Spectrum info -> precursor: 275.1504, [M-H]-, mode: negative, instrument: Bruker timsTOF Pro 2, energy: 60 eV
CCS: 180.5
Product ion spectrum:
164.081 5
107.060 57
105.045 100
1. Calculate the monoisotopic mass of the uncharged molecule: 276.1586
2. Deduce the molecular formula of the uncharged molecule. C14H20N4O2
3. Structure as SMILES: CN(CCC(=O)NC1CC1)C(=O)c1n[nH]c2c1CCC2
